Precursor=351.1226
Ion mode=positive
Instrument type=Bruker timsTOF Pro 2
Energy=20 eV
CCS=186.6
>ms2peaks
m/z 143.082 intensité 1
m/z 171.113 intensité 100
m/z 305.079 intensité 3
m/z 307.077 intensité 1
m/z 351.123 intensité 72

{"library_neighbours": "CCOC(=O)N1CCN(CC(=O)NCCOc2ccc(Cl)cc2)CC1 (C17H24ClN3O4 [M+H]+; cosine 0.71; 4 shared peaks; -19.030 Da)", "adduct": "[M+H]+", "neutral_mass": "350.1146", "candidate_formulas": "C10H22F3N4O2PS (0.0 ppm), C15H11FN10 (+0.3 ppm), C16H19ClN4O3 (+2.2 ppm), C19H23FOS2 (-6.0 ppm), C12H15FN10S (-9.3 ppm); 101 CHNOPSFCl formulas within 10 ppm", "formula": "C16H19ClN4O3", "fragments": "171.113 C8H15N2O2+", "groups": "tertiary amine, carbamate, benzene ring, piperazine, pyrimidine, aryl chloride", "smiles": "CCOC(=O)N1CCN(Cc2nc3ccc(Cl)cc3c(=O)[nH]2)CC1"}
